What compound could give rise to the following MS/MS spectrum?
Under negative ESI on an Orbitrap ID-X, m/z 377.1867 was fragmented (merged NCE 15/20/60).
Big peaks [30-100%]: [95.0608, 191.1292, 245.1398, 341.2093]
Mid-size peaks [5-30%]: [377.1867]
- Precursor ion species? [M+Cl]-
- State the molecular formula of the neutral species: C18H26N6O
- Which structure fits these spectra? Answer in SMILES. Cc1cc(C)n(CCC(=O)N2CCCC(c3n[nH]c(C4CC4)n3)C2)n1
- What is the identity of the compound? 1-[3-(5-CYCLOPROPYL-4H-1,2,4-TRIAZOL-3-YL)PIPERIDIN-1-YL]-3-(3,5-DIMETHYL-1H-PYRAZOL-1-YL)PROPAN-1-ONE
